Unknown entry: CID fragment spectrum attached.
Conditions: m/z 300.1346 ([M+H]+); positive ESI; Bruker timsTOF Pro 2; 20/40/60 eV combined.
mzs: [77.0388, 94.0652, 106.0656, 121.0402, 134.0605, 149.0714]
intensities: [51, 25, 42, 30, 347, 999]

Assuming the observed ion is [M+H]+, M is 300.1346 - 1.0073 = 299.1273 Da.
Within 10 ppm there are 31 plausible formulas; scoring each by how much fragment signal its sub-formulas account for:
C16H17N3O3 +1.1 ppm, 100%
C9H17N9OS -1.2 ppm, 100%
C13H18FN3O4 -2.7 ppm, 100%
C11H18ClN7O +4.0 ppm, 100%
C10H18N7O2P +4.6 ppm, 100%
Result: C16H17N3O3 (+1.1 ppm, RDBE 10). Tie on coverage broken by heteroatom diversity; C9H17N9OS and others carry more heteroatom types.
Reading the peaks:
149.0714 C8H9N2O+, loss of C8H9NO2
134.0605 C8H8NO+, loss of C8H10N2O2
121.0402 C6H5N2O+, loss of C10H13NO2
106.0656 C7H8N+, loss of C9H10N2O3
77.0388 C6H5+, loss of C10H13N3O3; phenyl
Product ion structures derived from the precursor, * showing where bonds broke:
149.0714 *C(=O)c1n[nH]c2c1CCCC2
106.0656 *Nc1ccc(*)cc1C
What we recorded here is 3-methyl-4-(4,5,6,7-tetrahydro-1H-indazole-3-amido)benzoic acid, with formula C16H17N3O3 and SMILES Cc1cc(C(=O)O)ccc1NC(=O)c1n[nH]c2c1CCCC2.
